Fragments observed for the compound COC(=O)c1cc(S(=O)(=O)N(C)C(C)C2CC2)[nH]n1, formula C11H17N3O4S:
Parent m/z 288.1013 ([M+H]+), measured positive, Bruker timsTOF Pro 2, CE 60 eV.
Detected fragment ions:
big peaks (>30%) | 72.975 156.971
mid-size peaks (5-30%) | 69.070 82.031 84.046 93.047 156.980 188.014
small peaks (<5%) | 65.002 66.035 68.998 97.010 133.079 147.056 174.981
